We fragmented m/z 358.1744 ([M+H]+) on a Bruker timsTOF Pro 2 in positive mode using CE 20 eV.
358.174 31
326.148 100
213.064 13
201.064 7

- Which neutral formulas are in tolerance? C13H28ClN3O6 (+1.3 ppm), C17H22F3N3O2 (+2.0 ppm), C23H20FN3 (+8.4 ppm); 55 CHNOPSFCl formulas within 10 ppm
- What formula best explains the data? C17H22F3N3O2
- Ion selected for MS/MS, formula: C17H23F3N3O2+
- What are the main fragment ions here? 326.148 C16H19F3N3O+; 213.064 C10H8F3N2+; 201.064 C9H8F3N2+
- What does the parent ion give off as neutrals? CH4O (methanol) to 326.148
- What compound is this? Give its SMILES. n1(C)c(CNCC2(OC)CCOCC2)nc2cc(C(F)(F)F)ccc21
